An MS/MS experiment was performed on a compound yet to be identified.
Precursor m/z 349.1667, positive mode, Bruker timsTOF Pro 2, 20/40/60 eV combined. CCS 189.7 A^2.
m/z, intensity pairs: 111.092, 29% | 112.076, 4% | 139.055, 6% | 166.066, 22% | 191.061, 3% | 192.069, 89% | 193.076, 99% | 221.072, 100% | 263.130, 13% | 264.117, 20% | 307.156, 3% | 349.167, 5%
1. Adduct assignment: [M+H]+
2. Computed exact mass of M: 348.1586
3. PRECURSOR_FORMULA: C20H21N4O2+
4. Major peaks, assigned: 263.130 C16H15N4+; 221.072 C14H9N2O+; 193.076 C13H9N2+; 192.069 C13H8N2+; 191.061 C13H7N2+; 166.066 C12H8N+; 112.076 C6H10NO+; 111.092 C6H11N2+
5. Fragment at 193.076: C13H9N2+
6. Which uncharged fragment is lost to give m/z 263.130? C4H6O2
7. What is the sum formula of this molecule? C20H20N4O2
8. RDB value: 13
9. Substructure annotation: amide, lactam, aniline nitrogen, nitrile, benzene ring
10. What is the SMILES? CC1CC(=O)NCCN1C(=O)c1cccc(Nc2ccc(C#N)cc2)c1
11. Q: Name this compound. 4-{[3-(7-methyl-5-oxo-1,4-diazepane-1-carbonyl)phenyl]amino}benzonitrile
